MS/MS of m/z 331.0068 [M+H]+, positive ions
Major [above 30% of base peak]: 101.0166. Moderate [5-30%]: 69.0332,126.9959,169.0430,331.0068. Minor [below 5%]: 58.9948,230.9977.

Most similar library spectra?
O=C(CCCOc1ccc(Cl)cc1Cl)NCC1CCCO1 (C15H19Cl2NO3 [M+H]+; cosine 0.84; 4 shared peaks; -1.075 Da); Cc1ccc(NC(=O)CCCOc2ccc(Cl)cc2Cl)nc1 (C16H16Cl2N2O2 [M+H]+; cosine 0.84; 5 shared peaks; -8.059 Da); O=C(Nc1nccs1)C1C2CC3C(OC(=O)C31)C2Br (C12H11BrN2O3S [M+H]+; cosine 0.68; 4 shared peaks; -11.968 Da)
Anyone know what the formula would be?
C13H12Cl2N2O2S
Exercise: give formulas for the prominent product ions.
169.0430 C7H9N2OS+; 101.0166 C3H5N2S+; 69.0332 C4H5O+
Which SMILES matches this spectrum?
O=C(CCCOc1ccc(Cl)cc1Cl)Nc1nccs1
Instrument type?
Orbitrap ID-X
Which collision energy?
stepped or merged NCE 20/30/60
